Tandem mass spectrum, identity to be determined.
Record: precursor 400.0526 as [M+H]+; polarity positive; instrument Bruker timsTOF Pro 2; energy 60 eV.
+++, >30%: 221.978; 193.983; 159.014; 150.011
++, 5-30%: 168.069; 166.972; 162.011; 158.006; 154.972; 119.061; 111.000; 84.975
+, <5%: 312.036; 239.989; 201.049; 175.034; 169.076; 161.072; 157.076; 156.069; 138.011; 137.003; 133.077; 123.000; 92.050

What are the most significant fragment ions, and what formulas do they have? 221.978 C10H5ClNOS+, 193.983 C9H5ClNS+, 159.014 C9H5NS+, 119.061 C7H7N2+, 111.000 C6H4Cl+. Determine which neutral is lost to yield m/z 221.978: C9H10N2O2. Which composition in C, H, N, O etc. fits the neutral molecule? C19H14ClN3O3S. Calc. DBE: 14. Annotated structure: c1ccc(Cl)cc1-c1nc(C(=O)Nc2ccccc2N2CCOC2=O)cs1.
